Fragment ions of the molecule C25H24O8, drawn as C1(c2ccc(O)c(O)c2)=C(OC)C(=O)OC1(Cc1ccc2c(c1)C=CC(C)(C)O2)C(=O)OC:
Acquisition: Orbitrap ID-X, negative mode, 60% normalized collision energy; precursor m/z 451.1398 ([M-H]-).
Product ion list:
minor (≤ 5 %): [363.1216 264.0267 219.0296 207.0298 204.0061 159.0818 132.0219]
intermediate (5–30 %): [377.1013 191.0349 161.0246 148.0168 147.0454 133.0297]
dominant (> 30 %): [305.1171 221.0087 149.0246]
